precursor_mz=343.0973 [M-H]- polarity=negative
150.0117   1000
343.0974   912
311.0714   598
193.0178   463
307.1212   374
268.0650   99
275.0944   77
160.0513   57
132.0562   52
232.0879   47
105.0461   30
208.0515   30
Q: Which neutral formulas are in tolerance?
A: C22H16O4 (-0.8 ppm), C17H17ClN4O2 (+1.7 ppm), C16H22Cl2N2O2 (-3.7 ppm), C15H13FN6O3 (+3.7 ppm), C14H18ClF5N2 (-9.6 ppm); 91 CHNOPSFCl formulas within 10 ppm
Q: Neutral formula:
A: C17H17ClN4O2
Q: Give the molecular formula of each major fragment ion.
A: 311.0714 C16H12ClN4O-; 307.1212 C17H15N4O2-; 275.0944 C16H11N4O-; 193.0178 C9H6ClN2O-; 160.0513 C8H6N3O-; 150.0117 C8H5ClN-; 132.0562 C7H6N3-
Q: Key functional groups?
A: amide; methoxy; benzene ring; indole; pyrrolidine; imidazole; aryl chloride
Q: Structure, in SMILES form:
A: COC1CC(c2ncc[nH]2)N(C(=O)c2[nH]c3ccccc3c2Cl)C1
Q: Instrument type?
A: Bruker timsTOF Pro 2
Q: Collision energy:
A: stepped 20/40/60 eV
Q: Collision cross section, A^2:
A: 178.1
